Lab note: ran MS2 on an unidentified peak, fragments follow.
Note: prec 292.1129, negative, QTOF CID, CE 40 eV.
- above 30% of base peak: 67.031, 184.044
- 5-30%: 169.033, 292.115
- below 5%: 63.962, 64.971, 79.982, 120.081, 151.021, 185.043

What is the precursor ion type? [M-H]-. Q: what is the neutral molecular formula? C14H19N3O2S. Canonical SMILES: c1(C)ccc(C)c(S(=O)(=O)NCCCn2ccnc2)c1.
